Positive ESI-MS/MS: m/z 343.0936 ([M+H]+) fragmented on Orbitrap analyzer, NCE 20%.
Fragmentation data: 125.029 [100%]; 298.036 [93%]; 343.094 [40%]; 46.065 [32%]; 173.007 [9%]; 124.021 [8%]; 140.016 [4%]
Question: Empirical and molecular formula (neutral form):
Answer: C15H19FN2O2S2
Question: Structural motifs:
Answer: tertiary amine, sulfonamide, benzene ring, thiophene, aryl fluoride
Question: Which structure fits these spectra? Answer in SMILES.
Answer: Cc1cc(S(=O)(=O)NCC(c2ccsc2)N(C)C)ccc1F
